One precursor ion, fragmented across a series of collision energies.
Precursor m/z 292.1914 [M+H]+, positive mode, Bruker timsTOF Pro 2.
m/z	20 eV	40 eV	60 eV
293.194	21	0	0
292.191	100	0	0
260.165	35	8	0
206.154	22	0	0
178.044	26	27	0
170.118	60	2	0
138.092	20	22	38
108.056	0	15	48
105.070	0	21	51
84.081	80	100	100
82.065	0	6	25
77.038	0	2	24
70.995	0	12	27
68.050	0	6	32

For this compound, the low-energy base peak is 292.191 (C17H26NO3+) and the high-energy base peak is 84.081 (C5H10N+).
Can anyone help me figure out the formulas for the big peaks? 260.165 C16H22NO2+, 206.154 C13H20NO+, 170.118 C9H16NO2+, 138.092 C8H12NO+, 108.056 C7H8O+, 105.070 C8H9+, 84.081 C5H10N+, 82.065 C5H8N+. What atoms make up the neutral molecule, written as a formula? C17H25NO3. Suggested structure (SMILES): COCCC(=O)N1CCC(Oc2c(C)cccc2C)CC1. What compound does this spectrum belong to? 1-[4-(2,6-dimethylphenoxy)piperidin-1-yl]-3-methoxypropan-1-one.
